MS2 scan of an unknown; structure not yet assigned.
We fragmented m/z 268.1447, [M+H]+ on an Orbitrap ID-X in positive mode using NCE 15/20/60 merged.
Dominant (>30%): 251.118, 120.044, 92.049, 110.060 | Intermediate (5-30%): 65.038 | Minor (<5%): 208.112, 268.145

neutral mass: 267.1372
precursor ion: C16H18N3O+
fragments: 251.118 C16H15N2O+, 120.044 C7H6NO+, 92.049 C6H6N+
neutral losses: H3N (ammonia) to 251.118
formula: C16H17N3O
rdbe: 10
smiles: Cc1cncc(C(=O)NC2Cc3ccccc3C2N)c1
